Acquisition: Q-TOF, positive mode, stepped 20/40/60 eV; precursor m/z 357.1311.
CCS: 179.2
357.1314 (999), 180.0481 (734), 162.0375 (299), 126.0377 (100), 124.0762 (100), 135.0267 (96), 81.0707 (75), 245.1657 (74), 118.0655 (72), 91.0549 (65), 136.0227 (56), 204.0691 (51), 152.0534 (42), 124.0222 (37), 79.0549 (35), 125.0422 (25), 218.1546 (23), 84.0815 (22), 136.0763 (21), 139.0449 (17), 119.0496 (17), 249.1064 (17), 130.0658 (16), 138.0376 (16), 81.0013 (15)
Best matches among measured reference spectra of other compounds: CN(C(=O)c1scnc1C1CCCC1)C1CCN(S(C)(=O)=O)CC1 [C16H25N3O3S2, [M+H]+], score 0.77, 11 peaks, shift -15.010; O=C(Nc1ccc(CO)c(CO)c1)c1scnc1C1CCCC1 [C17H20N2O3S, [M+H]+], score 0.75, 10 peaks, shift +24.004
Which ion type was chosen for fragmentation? [M+H]+
Calculate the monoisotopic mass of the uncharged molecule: 356.1228
Which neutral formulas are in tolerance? C16H24N2O3S2 (+2.8 ppm), C10H17N10O3P (+4.4 ppm), C11H16F4N6O3 (+5.1 ppm), C11H25ClN6OS2 (+5.2 ppm), C11H22F2N6OS2 (-7.4 ppm); 90 CHNOPSFCl formulas within 10 ppm
Write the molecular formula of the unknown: C16H24N2O3S2
Identify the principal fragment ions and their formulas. 180.0481 C9H10NOS+, 162.0375 C9H8NS+, 126.0377 C6H8NS+
Groups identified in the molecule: amide, sulfone, piperidine, thiazole
What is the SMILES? CS(=O)(=O)CC1CCCCN1C(=O)c1scnc1C1CCCC1
